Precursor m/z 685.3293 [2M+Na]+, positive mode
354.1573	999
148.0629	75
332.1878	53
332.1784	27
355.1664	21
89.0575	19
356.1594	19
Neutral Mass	331.1696
Formula	C18H22FN3O2
Precursor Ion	C36H44F2N6NaO4+
Instrument	Bruker timsTOF Pro 2
Collision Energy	40 eV
Ccs	245.6
